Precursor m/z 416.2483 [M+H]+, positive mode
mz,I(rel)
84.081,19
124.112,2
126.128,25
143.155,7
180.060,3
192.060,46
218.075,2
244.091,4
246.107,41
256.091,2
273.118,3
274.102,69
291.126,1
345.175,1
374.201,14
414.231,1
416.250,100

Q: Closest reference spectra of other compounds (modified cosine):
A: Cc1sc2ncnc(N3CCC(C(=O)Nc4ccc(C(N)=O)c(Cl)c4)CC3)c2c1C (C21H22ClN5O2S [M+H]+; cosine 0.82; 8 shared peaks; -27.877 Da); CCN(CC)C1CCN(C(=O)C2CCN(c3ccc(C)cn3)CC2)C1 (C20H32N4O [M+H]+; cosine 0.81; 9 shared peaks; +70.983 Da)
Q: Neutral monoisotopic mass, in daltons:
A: 415.2406
Q: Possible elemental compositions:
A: C18H36ClF2N3O3 (-0.7 ppm), C22H33N5OS (+1.1 ppm), C22H30FN5O2 (+6.4 ppm); 59 CHNOPSFCl formulas within 10 ppm
Q: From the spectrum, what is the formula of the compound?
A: C22H33N5OS
Q: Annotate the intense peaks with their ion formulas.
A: 274.102 C14H16N3OS+, 246.107 C13H16N3S+, 192.060 C9H10N3S+
Q: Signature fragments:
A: 84.081 = tetrahydropyridinium (piperidine type)
Q: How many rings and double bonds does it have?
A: 9
Q: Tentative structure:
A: Cc1sc2ncnc(N3CCC(C(=O)NC4CN(C(C)C)CC4C)CC3)c2c1C
Q: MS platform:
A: Bruker timsTOF Pro 2
Q: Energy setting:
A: 40 eV
Q: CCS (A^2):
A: 196.3
